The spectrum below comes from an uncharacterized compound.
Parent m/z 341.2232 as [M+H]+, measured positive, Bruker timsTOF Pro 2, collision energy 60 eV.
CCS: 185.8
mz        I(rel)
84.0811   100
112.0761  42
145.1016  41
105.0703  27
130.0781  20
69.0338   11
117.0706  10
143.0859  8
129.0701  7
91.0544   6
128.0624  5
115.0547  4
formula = C21H28N2O2
smiles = Cc1ccccc1CC1CN(C(=O)C2CCCN(C(=O)C3CC3)C2)C1
